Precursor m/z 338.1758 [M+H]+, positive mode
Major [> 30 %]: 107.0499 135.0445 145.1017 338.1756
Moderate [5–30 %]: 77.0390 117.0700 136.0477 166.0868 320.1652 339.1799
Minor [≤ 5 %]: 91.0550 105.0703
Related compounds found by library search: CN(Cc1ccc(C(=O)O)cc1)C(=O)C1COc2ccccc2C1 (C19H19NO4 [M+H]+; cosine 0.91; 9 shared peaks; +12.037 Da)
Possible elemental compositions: C16H26F3NOS (-0.6 ppm), C18H24FNO4 (-1.2 ppm), C12H25FN5O3P (+1.8 ppm), C21H23NO3 (+2.2 ppm), C11H24FN7O2S (-3.3 ppm); 36 CHNOPSFCl formulas within 10 ppm
Assigned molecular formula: C21H23NO3
MS2 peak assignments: 166.0868 C9H12NO2+, 145.1017 C11H13+, 135.0445 C8H7O2+, 107.0499 C7H7O+, 77.0390 C6H5+
Detected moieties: carboxylic acid; amide; benzene ring
Identified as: 4-{[N-methyl-2-(5,6,7,8-tetrahydronaphthalen-2-yl)acetamido]methyl}benzoic acid
Give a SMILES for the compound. CN(Cc1ccc(C(=O)O)cc1)C(=O)Cc1ccc2c(c1)CCCC2
Instrument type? Bruker timsTOF Pro 2
Collision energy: 20/40/60 eV combined
Collision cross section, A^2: 191.1
